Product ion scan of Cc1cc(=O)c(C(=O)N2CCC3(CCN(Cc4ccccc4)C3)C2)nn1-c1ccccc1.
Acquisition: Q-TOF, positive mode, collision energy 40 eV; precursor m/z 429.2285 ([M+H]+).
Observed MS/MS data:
strong (>30%): 91.055 [C7H7+] 185.072 [C11H9N2O+] 200.145 [C14H18N+] 213.067 [C12H9N2O2+] 215.083 [C12H11N2O2+] 337.167 [C19H21N4O2+] 429.230 [C26H29N4O2+]
medium (5-30%): 215.155 [C14H19N2+] 230.094 [C12H12N3O2+] 231.082 242.093 [C13H12N3O2+] 310.155 [C18H20N3O2+]
Ion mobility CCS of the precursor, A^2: 209.6
